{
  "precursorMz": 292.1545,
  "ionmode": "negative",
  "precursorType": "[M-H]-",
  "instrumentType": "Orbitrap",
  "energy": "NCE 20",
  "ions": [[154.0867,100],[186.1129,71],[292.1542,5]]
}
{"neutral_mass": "293.1627", "candidate_formulas": "C11H24ClN5O2 (-0.3 ppm), C17H24FNS (+1.5 ppm), C14H25F2NOS (-2.4 ppm), C16H23NO4 (-3.2 ppm); 6 CHNOPSFCl formulas within 5 ppm", "formula": "C16H23NO4", "fragments": "186.1129 C9H16NO3-, 154.0867 C8H12NO2-", "groups": "ester, amide, phenol, methoxy, benzene ring", "name": "Defensamide", "smiles": "CCCCCC(=O)NC(Cc1ccc(O)cc1)C(=O)OC"}
